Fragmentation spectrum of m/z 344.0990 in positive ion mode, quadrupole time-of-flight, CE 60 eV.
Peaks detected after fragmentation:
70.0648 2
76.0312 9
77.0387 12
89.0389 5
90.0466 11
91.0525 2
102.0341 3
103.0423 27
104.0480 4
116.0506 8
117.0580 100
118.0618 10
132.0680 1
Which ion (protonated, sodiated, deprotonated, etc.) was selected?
[M+H]+
Based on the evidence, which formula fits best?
C13H15F2N5O2S
Enter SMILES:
Cn1nnnc1-c1cccc(S(=O)(=O)N(CC(F)F)C2CC2)c1
